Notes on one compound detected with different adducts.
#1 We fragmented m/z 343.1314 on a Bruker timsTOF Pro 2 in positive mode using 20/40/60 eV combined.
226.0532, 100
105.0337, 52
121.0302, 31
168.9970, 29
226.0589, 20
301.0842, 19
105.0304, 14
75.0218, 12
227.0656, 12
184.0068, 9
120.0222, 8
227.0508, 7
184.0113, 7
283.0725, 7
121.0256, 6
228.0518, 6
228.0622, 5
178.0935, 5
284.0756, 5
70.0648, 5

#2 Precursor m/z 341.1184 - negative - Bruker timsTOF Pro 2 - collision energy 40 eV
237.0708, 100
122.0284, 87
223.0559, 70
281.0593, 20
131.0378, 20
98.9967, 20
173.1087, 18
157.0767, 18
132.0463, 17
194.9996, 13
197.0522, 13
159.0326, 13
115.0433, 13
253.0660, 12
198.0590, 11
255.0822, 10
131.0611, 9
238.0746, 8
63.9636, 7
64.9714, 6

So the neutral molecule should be 342.1241 from 343.1314 as [M+H]+; 342.1257 from 341.1184 as [M-H]-.
- Provide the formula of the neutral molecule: C15H22N2O5S
- Identify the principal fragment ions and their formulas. from the [M-H]- precursor, 281.0593 C12H13N2O4S-; 237.0708 C11H13N2O2S-; 223.0559 C10H11N2O2S-; 131.0378 C8H5NO-; 122.0284 C3H8NO2S-
- Write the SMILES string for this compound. CC(C)NS(=O)(=O)c1cccc(C(=O)NCC(=O)OC(C)C)c1
- State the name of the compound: propan-2-yl 2-({3-[(propan-2-yl)sulfamoyl]phenyl}formamido)acetate
